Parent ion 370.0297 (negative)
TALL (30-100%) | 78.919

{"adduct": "[M-H]-", "neutral_mass": "371.0368", "formula": "C15H18BrNO5", "fragments": "78.919 Br-", "diagnostic_ions": "78.919 = bromide", "smiles": "CCOc1c(Br)cc(C(=O)N2CCC(C(=O)O)C2)cc1OC", "instrument": "Bruker timsTOF Pro 2", "collision_energy": "60 eV", "ccs": "189.3"}
